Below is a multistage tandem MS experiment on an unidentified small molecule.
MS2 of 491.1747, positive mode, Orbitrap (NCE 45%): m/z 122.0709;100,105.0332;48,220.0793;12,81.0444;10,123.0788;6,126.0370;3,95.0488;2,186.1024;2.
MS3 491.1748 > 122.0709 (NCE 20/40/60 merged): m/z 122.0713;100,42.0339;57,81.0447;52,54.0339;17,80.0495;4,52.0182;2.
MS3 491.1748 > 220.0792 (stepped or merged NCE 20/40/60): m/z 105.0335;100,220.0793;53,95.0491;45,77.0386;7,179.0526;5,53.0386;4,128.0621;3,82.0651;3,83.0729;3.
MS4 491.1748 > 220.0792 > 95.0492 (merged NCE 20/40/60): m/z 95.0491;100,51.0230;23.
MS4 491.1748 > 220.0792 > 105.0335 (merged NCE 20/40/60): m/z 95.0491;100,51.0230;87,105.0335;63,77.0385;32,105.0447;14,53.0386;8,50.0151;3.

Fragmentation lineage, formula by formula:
C26H27N4O4S+ -(C20H19NO4S)-> C6H8N3+
C26H27N4O4S+ -(C14H13N3O3)-> C12H14NOS+ -(C6H7NS)-> C6H7O+
C26H27N4O4S+ -(C14H13N3O3)-> C12H14NOS+ -(C5H9NS)-> C7H5O+
{"adduct": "[M+H]+", "formula": "C26H26N4O4S", "smiles": "CC(=C(CCOC(=O)c1ccccc1)SC(=O)c1ccccc1)N(C=O)Cc1cnc(C)nc1N", "name": "Bentiamine"}
